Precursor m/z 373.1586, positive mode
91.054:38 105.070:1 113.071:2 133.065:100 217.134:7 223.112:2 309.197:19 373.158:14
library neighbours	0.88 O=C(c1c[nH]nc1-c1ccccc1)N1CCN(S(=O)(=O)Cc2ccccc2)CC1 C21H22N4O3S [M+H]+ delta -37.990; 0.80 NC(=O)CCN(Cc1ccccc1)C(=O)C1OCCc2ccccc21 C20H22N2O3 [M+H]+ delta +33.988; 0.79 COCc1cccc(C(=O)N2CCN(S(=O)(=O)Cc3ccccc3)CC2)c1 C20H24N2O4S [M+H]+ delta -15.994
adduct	[M+H]+
formula	C20H24N2O3S
diagnostic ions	91.054 = benzyl/tropylium
smiles	CCc1ccc(C(=O)N2CCN(S(=O)(=O)Cc3ccccc3)CC2)cc1
instrument	Bruker timsTOF Pro 2
collision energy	20 eV
ccs	189.8
